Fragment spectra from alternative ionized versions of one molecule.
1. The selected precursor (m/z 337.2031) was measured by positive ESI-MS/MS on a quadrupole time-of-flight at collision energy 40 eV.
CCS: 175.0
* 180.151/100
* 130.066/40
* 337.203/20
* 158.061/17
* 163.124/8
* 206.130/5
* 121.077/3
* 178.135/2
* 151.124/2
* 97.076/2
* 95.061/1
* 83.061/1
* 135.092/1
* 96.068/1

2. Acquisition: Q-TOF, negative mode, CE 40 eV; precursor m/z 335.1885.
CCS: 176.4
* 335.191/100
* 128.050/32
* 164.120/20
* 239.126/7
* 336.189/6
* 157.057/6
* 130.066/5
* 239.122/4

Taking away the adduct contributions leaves 336.1958 from 337.2031 as [M+H]+, 336.1958 from 335.1885 as [M-H]-.
1. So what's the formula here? C20H24N4O
2. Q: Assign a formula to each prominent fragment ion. from the [M+H]+ precursor, 206.130 C11H16N3O+; 180.151 C10H18N3+; 163.124 C10H15N2+; 158.061 C10H8NO+; 130.066 C9H8N+
3. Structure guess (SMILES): Cn1ccnc1CC1CCCN(C(=O)Cc2c[nH]c3ccccc23)C1
